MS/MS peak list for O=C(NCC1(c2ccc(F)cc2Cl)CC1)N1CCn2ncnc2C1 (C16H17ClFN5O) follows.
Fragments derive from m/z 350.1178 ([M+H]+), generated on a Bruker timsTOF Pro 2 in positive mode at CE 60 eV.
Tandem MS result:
# peak_mz, Abund
120.0380, 26
127.0548, 18
133.0452, 39
143.0064, 100
146.0535, 25
147.0611, 74
148.0682, 49
155.0067, 38
